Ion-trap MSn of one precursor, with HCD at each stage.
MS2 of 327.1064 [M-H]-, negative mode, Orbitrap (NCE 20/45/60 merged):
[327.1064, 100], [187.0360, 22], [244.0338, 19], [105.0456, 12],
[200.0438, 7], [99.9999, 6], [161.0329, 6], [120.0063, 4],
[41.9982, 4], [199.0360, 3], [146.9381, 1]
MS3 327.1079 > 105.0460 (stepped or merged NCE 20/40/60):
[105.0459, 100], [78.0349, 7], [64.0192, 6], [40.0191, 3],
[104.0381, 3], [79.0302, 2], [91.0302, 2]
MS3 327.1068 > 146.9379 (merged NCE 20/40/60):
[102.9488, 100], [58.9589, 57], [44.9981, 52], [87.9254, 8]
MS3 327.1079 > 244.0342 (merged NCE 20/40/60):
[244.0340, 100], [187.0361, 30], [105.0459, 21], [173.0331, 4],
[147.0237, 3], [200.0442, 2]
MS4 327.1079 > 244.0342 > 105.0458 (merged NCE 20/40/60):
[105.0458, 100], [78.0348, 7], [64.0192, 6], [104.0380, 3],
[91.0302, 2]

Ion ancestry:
C14H14F3N4O2- -(C8H9F3N2O2)-> C6H5N2-
{"formula": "C14H15F3N4O2", "smiles": "Cc1nc(C(=O)Nc2cc(C(C)(C)C)no2)cc(C(F)(F)F)n1"}
